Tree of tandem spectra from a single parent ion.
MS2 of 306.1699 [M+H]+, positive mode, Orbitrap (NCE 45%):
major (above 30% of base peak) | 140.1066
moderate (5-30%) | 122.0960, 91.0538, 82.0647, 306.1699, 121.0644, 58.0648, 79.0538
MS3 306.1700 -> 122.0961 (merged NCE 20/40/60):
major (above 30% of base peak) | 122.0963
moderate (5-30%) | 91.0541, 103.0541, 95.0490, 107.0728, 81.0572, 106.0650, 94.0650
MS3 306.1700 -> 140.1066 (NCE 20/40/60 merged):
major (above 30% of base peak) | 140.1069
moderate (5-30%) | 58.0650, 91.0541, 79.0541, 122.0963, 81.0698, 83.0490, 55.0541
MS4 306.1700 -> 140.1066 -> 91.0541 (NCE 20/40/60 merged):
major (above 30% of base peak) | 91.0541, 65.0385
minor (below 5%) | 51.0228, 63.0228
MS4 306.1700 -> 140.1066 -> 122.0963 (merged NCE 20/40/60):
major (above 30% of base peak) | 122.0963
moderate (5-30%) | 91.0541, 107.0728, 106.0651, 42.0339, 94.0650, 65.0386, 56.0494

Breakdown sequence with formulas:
C17H24NO4+ -(C9H12O4)-> C8H12N+
C17H24NO4+ -(C9H10O3)-> C8H14NO+ -(CH7NO)-> C7H7+
C17H24NO4+ -(C9H10O3)-> C8H14NO+ -(H2O)-> C8H12N+
1. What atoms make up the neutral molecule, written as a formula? C17H23NO4
2. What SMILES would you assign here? C(=O)(OC1CC2CC(O)C(C1)N2C)C(CO)c1ccccc1
3. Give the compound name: anisodamine
4. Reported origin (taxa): Hyoscyamus albus, Anisodus tanguticus, Duboisia myoporoides, among others
